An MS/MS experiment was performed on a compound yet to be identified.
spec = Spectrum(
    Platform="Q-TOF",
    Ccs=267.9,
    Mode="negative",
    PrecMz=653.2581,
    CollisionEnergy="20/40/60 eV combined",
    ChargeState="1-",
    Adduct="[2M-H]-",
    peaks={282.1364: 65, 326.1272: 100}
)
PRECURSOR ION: C32H33N10O6-
FRAGMENTS: 326.1272 C16H16N5O3-; 282.1364 C15H16N5O-
FORMULA: C16H17N5O3
GROUPS: carboxylic acid, amide, pyridine, piperidine, pyrimidine
SMILES: C1(NC(=O)c2ccc(C(=O)O)nc2)CCN(c2ncccn2)CC1
